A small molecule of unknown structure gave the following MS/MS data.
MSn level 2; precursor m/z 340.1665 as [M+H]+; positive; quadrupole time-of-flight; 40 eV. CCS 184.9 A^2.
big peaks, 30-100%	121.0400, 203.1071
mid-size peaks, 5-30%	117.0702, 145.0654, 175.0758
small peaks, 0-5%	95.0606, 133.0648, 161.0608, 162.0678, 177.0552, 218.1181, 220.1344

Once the [M+H]+ adduct is accounted for, M = 340.1665 - 1.0073 = 339.1592 Da.
Formula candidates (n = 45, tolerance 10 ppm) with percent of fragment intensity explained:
C16H22FN3O4 -0.6 ppm, 100%
C12H21N9OS +0.7 ppm, 100%
C19H21N3O3 +2.7 ppm, 100%
Tied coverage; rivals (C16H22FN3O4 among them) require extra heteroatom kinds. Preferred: C19H21N3O3, +2.7 ppm, RDBE 11.
Observed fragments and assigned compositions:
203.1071 C13H15O2+, loss of C6H7N3O
175.0758 C11H11O2+, loss of C8H11N3O
162.0678 C8H8N3O+, loss of C11H14O2
145.0654 C10H9O+, loss of C9H13N3O2
121.0400 C6H5N2O+, loss of C13H17NO2
117.0702 C9H9+, loss of C10H13N3O3
Pieces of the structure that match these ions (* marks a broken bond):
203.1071 *CCCC(*)c1ccc2c(c1)OCCCO2
175.0758 *CC(*)c1ccc2c(c1)OCCCO2
162.0678 *CCN(*)C(=O)Nc1cccnc1
121.0400 *C(=O)Nc1cccnc1
The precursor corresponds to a C19H21N3O3 species with structure O=C(Nc1cccnc1)N1CCCC1c1ccc2c(c1)OCCCO2.
